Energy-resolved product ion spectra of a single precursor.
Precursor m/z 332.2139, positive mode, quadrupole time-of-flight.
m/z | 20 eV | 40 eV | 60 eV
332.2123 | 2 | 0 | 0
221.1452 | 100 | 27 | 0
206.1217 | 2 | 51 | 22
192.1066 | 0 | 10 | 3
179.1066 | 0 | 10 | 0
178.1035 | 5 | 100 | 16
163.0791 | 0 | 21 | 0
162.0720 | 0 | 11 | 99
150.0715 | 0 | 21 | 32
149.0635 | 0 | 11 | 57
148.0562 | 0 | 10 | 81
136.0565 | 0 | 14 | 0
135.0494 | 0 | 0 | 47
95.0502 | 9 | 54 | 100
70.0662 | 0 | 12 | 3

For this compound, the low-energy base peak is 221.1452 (C13H18FN2+) and the high-energy base peak is 95.0502 (C6H7O+).
ADDUCT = [M+H]+
FRAGMENTS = 221.1452 C13H18FN2+; 206.1217 C12H15FN2+; 178.1035 C11H13FN+; 163.0791 C10H10FN+; 162.0720 C10H9FN+; 150.0715 C9H9FN+; 149.0635 C9H8FN+; 148.0562 C9H7FN+
FORMULA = C19H26FN3O
SMILES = Fc1ccc(N2CCN(C)CC2)c(C(C)NCc2ccc(C)o2)c1
